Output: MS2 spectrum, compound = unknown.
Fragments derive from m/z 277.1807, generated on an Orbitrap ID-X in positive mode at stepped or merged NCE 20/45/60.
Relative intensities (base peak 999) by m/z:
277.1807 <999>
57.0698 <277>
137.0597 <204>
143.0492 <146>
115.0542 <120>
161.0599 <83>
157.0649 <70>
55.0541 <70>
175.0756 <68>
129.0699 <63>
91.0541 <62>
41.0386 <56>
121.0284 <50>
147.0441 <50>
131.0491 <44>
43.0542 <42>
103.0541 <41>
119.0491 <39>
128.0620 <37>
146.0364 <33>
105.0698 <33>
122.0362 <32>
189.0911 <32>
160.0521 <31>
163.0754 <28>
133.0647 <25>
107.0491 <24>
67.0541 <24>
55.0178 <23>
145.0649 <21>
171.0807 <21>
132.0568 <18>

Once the [M+H]+ adduct is accounted for, M = 277.1807 - 1.0073 = 276.1734 Da.
Within 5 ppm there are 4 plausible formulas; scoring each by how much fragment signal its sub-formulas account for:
C10H24N6OS +0.7 ppm, 26%
C14H25FO4 -1.0 ppm, 26%
C17H24O3 +3.2 ppm, 87%
C15H26F2S +4.0 ppm, 25%
C17H24O3 (+3.2 ppm, RDBE 6) gives the best fit to the product ions.
Product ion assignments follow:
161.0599 C10H9O2+, loss of C7H16O
143.0492 C10H7O+, loss of C7H18O2
137.0597 C8H9O2+, loss of C9H16O
115.0542 C9H7+, loss of C8H18O3
57.0698 C4H9+, loss of C13H16O3; butyl cation
Solution: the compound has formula C17H24O3 and SMILES CCCCCCCC(=O)C=Cc1ccc(O)c(OC)c1.
Into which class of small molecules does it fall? Hydroxycinnamic acids and derivatives
